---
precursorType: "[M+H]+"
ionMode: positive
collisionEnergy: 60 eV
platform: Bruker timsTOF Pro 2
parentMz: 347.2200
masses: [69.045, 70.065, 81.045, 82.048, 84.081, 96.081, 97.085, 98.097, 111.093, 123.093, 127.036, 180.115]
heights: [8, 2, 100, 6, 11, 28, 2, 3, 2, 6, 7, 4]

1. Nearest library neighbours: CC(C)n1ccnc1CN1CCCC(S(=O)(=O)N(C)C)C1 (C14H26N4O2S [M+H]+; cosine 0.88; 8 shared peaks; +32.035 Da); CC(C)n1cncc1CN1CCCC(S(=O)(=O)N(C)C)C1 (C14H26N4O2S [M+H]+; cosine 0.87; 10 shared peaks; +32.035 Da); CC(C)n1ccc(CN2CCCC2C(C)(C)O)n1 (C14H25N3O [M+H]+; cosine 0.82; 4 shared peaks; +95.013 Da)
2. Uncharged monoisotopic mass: 346.2117
3. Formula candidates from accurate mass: C16H31ClN4O2 (-2.4 ppm), C17H26N6O2 (+2.9 ppm), C14H30N6O2S (-6.9 ppm), C14H27F5N4 (-8.3 ppm), C22H26N4 (-8.7 ppm); 28 CHNOPSFCl formulas within 10 ppm
4. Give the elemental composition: C17H26N6O2
5. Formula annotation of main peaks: 123.093 C7H11N2+, 96.081 C6H10N+, 84.081 C5H10N+, 81.045 C4H5N2+, 69.045 C3H5N2+
6. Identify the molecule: 1-[(3-methyl-1,2,4-oxadiazol-5-yl)methyl]-3-({[1-(propan-2-yl)-1H-imidazol-5-yl]methyl}amino)azepan-2-one
7. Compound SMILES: Cc1noc(CN2CCCCC(NCc3cncn3C(C)C)C2=O)n1
